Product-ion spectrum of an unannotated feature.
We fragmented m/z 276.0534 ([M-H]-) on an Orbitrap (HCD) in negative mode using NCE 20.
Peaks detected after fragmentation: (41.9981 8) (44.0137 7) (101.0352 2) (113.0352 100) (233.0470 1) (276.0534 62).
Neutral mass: 277.0618. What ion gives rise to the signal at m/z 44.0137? CH2NO-. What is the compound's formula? C13H12ClN3O2. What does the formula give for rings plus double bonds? 9. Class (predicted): Organoheterocyclic compounds > Azolidines > Imidazolidines. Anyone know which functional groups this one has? imide, urea, benzene ring, indole, aryl chloride. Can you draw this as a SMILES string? CN1C(=O)NC(Cc2c[nH]c3c(Cl)cccc23)C1=O. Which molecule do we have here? Necrostatin 2.
